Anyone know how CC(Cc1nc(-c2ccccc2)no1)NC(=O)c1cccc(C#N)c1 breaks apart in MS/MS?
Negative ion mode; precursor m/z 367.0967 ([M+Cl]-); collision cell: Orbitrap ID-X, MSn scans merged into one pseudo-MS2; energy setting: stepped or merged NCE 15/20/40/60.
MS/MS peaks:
| m/z | rel. int. |
|---|---|
| 159.056 | 100 |
| 41.998 | 99 |
| 145.040 | 91 |
| 331.120 | 59 |
| 56.014 | 18 |
| 102.035 | 13 |
